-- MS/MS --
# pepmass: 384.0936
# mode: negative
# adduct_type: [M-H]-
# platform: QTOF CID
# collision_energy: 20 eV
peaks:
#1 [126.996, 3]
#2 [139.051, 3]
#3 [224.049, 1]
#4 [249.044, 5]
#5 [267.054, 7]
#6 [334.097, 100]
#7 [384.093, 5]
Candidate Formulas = C10H18ClF2N9OS (-0.7 ppm), C17H18ClF2N3O3 (+1.0 ppm), C18H13F6N3 (-1.3 ppm), C22H21Cl2NO (+2.2 ppm), C14H16FN5O7 (-6.5 ppm); 142 CHNOPSFCl formulas within 10 ppm
Formula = C17H18ClF2N3O3
Fragments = 334.097 C16H17ClN3O3-
Smiles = CC(C)C(NC(=O)c1cc(Cl)ccc1OC(F)F)c1nc(C2CC2)no1
Name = 5-chloro-N-[1-(3-cyclopropyl-1,2,4-oxadiazol-5-yl)-2-methylpropyl]-2-(difluoromethoxy)benzamide
